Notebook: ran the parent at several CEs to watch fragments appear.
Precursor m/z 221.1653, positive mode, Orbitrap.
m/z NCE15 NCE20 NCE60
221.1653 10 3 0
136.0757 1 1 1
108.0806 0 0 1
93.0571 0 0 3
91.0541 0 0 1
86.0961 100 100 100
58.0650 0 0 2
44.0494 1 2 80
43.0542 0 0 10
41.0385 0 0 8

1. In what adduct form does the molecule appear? [M+H]+
2. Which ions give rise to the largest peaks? 86.0961 C5H12N+; 44.0494 C2H6N+; 43.0542 C3H7+
3. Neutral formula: C13H20N2O
4. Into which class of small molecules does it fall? Organic acids and derivatives > Carboxylic acids and derivatives > Amino acids, peptides, and analogues
5. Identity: prilocaine
6. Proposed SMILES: CCCNC(C)C(=O)Nc1ccccc1C
